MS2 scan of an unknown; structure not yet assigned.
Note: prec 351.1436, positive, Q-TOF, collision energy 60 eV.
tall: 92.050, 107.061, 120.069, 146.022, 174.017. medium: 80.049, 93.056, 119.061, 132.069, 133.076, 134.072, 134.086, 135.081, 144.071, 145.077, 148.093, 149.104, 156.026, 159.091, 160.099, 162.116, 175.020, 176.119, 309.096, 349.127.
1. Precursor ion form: [M+H]+
2. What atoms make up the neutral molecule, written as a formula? C17H17F3N4O
3. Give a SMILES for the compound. N1(c2cc(CNC(=O)c3ccc(C(F)(F)F)nc3)ccn2)CCCC1
4. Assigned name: N-{[2-(pyrrolidin-1-yl)pyridin-4-yl]methyl}-6-(trifluoromethyl)pyridine-3-carboxamide
